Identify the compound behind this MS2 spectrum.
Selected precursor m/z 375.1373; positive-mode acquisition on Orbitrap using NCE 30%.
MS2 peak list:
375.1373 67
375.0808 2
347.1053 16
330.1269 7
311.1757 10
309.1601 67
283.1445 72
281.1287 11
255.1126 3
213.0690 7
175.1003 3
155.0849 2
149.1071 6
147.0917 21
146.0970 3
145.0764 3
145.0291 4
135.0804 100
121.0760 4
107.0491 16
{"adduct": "[M+H]+", "neutral_mass": "374.1300", "precursor_ion": "C19H23N2O4S+", "formula": "C19H22N2O4S", "rdbe": "10", "smiles": "c1cc(NC(=O)Cc2ccc(OCC)cc2)ccc1N1CCCS1(=O)=O"}
